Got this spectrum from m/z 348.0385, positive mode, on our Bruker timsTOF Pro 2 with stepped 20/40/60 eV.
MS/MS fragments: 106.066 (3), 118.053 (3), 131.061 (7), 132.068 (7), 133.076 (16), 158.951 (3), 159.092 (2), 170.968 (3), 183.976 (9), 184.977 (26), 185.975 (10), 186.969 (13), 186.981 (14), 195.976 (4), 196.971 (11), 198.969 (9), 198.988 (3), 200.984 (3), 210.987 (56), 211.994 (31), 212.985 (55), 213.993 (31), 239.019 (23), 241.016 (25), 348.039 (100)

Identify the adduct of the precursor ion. [M+H]+. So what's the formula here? C12H18BrN3O2S. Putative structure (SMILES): CN(C1CCN(c2cncc(Br)c2)CC1)S(C)(=O)=O.
